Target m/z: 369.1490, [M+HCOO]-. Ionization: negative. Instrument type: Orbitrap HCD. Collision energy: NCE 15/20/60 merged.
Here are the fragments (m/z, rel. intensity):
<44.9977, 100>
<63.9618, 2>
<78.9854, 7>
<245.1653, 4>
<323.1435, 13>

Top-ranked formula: C16H24N2O3S. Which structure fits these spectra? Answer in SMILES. Cc1cccc(N(CC(=O)NC2CCCC2)S(C)(=O)=O)c1C.
